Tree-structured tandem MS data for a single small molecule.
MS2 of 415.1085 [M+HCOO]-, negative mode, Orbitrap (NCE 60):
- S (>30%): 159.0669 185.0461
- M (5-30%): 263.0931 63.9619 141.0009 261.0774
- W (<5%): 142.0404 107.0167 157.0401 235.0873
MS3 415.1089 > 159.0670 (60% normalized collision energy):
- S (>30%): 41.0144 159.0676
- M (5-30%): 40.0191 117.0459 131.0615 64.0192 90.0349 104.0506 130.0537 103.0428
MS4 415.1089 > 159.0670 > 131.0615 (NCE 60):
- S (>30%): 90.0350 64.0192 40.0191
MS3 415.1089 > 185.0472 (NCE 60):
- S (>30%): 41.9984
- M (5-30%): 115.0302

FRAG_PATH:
C19H19N4O5S- -(C11H12O5S)-> C8H7N4- -(N2)-> C8H7N2-
C19H19N4O5S- -(C10H14O4S)-> C9H5N4O-
{"formula": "C18H18N4O3S", "smiles": "CC(C)S(=O)(=O)c1ccccc1C(=O)Nc1cccc(-c2ncn[nH]2)c1"}
